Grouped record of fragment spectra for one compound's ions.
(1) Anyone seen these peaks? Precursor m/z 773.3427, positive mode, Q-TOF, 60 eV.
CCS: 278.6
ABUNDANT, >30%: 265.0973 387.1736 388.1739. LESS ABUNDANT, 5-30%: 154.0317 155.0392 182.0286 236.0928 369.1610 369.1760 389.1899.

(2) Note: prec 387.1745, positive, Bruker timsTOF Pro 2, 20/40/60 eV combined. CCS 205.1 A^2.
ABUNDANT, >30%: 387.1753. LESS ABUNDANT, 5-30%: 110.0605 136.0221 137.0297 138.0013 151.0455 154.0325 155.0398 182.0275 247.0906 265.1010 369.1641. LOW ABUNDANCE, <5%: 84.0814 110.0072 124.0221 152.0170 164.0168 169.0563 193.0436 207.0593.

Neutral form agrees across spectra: 386.1677 from 773.3427 as [2M+H]+; 386.1672 from 387.1745 as [M+H]+.
formula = C21H26N2O3S
fragments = from the [2M+H]+ precursor, 387.1736 C21H27N2O3S+, 182.0286 C8H8NO2S+, 154.0317 C7H8NOS+
smiles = Cc1ccc(C)c(OC2CCN(C(=O)c3cnc(C4CCCO4)s3)CC2)c1
